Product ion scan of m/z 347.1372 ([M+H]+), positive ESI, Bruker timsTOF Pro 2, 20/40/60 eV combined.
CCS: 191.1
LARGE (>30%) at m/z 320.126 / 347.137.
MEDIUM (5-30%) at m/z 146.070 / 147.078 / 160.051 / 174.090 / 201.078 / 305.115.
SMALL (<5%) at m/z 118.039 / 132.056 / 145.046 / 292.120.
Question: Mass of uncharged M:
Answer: 346.1291
Question: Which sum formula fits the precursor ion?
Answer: C17H15N8O+
Question: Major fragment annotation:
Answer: 201.078 C10H9N4O+; 146.070 C8H8N3+
Question: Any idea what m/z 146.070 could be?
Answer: C8H8N3+
Question: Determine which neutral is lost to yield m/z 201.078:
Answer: C7H6N4
Question: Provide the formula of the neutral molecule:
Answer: C17H14N8O
Question: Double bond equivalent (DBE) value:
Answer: 15
Question: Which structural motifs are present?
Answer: amide, benzene ring, pyridine
Question: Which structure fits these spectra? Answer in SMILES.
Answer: Cn1cnnc1-c1cccc(NC(=O)c2ccnc(-n3cncn3)c2)c1
